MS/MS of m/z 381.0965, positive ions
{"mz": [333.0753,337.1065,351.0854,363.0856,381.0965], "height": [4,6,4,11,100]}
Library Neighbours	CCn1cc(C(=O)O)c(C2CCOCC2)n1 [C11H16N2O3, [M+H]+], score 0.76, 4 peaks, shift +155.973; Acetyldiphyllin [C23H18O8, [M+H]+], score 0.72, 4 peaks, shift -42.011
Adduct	[M+H]+
Candidate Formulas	C21H16O7 (-1.0 ppm), C17H21ClN4S2 (-1.0 ppm), C11H22FO11P (+2.2 ppm), C14H22ClN2O6P (-3.1 ppm); 88 CHNOPSFCl formulas within 5 ppm
Formula	C21H16O7
Fragments	363.0856 C21H15O6+, 351.0854 C20H15O6+, 337.1065 C20H17O5+, 333.0753 C20H13O5+
Np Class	Shikimates and Phenylpropanoids > Lignans
Smiles	COc1cc2c(O)c3c(c(-c4ccc5c(c4)OCO5)c2cc1OC)C(=O)OC3
Name	Diphyllin
Reported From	Cleistanthus collinus, Justicia procumbens and others
Instrument	Orbitrap ID-X
Collision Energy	NCE 20
